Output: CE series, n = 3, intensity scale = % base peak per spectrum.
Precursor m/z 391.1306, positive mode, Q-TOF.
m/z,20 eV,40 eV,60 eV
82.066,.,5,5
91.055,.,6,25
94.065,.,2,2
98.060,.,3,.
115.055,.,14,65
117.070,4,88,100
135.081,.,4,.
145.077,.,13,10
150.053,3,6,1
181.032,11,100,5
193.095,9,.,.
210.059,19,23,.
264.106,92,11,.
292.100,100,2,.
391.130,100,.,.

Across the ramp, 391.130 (C17H22F3N2O3S+) is the base peak at the low end and 117.070 (C9H9+) at the high end.
{"adduct": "[M+H]+", "fragments": "292.100 C15H18NO3S+; 264.106 C14H18NO2S+; 181.032 C9H9O2S+; 117.070 C9H9+", "formula": "C17H21F3N2O3S", "smiles": "O=C(NCC(F)(F)F)C1CCN(S(=O)(=O)c2ccc3c(c2)CCC3)CC1"}
